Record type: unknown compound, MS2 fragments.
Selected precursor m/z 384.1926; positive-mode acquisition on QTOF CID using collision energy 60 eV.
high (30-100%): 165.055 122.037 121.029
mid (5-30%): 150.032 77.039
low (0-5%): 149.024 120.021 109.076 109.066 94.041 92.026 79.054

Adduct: [M+H]+
Formula: C21H25N3O4
Smiles: c1(C(=O)N2CCC(C(=O)Nc3cc(C)ccn3)CC2)cccc(OC)c1OC
Name: 1-(2,3-dimethoxybenzoyl)-N-(4-methylpyridin-2-yl)piperidine-4-carboxamide
